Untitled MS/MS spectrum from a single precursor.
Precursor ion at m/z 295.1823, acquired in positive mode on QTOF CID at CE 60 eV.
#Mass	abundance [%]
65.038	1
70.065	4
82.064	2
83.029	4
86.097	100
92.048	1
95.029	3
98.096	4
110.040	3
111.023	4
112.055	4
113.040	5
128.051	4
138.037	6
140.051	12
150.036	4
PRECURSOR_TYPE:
[M+H]+
Fragment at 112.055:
C6H7FN+
So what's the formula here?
C16H23FN2O2
Functional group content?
amide, tertiary amine, benzene ring, aryl fluoride
Which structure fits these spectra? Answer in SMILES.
CC(C)N(C)CC(=O)Nc1ccc(F)cc1OCC1CC1
Can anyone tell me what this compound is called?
N-[2-(cyclopropylmethoxy)-4-fluorophenyl]-2-[methyl(propan-2-yl)amino]acetamide
